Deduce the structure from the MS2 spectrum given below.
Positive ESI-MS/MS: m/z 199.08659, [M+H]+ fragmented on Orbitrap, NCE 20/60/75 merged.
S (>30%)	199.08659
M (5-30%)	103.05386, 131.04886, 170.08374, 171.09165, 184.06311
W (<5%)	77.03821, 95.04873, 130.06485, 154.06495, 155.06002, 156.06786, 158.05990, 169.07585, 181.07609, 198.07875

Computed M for [M+H]+: 199.08659 - 1.0073 = 198.0793
There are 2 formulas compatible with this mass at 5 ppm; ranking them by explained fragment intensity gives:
C12H10N2O 0.0 ppm, 100%
C4H12ClFN6 -1.4 ppm, 31%
Anyone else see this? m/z 171.09165 fits C11H11N2+ from C12H10N2O but nothing from C4H12ClFN6.
The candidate C12H10N2O wins on explained fragment intensity; error 0.0 ppm, RDBE 9.
Going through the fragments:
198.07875 C12H10N2O+, loss of H
184.06311 C11H8N2O+, loss of a methyl radical (CH3)
171.09165 C11H11N2+, loss of carbon monoxide (CO)
170.08374 C11H10N2+, loss of CHO
156.06786 C10H8N2+, loss of C2H3O
155.06002 C10H7N2+, loss of C2H4O
Likely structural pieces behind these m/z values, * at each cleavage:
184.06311 *c1[nH]ccc2c1[nH]c1cc(=O)ccc12
Identify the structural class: Harmala alkaloids
Here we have Harmol, C12H10N2O, whose SMILES is c1cc(=O)cc2[nH]c3c(C)[nH]ccc3c12.
